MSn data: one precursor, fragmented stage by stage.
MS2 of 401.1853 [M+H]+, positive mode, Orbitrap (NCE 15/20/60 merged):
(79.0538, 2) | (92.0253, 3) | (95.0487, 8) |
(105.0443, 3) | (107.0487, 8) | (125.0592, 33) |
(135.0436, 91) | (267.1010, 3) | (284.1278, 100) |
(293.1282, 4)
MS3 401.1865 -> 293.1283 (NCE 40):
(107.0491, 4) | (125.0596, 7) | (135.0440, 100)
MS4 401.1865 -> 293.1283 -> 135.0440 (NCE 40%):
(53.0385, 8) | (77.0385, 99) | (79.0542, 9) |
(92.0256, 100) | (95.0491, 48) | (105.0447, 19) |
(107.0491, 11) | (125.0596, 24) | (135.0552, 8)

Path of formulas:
C25H25N2O3+ -(C7H8O)-> C18H17N2O2+ -(C10H10N2)-> C8H7O2+
Molecular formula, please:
C25H24N2O3
Which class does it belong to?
Organoheterocyclic compounds / Indoles and derivatives
Give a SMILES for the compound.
COc1ccc(C(CNC(=O)c2cccc(OC)c2)c2c[nH]c3ccccc23)cc1
